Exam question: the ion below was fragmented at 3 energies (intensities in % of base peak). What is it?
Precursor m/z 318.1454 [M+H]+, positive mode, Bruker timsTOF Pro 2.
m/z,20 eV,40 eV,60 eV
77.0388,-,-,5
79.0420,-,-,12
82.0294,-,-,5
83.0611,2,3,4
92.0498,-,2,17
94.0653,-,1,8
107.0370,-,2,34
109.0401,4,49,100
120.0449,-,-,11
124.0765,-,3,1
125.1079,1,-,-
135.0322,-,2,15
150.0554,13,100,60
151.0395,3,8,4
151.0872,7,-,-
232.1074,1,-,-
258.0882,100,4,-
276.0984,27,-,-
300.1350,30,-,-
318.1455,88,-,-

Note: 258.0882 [C13H12N3O3+] is the top peak at low CE, replaced by 109.0401 [C5H5N2O+] once the energy is high.
{"fragments": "300.1350 C16H18N3O3+, 276.0984 C13H14N3O4+, 258.0882 C13H12N3O3+, 150.0554 C8H8NO2+, 135.0322 C7H5NO2+, 120.0449 C7H6NO+, 109.0401 C5H5N2O+, 107.0370 C6H5NO+", "formula": "C16H19N3O4", "smiles": "COc1cc(NC(=O)c2cn(C(C)C)nc2C)ccc1C(=O)O"}
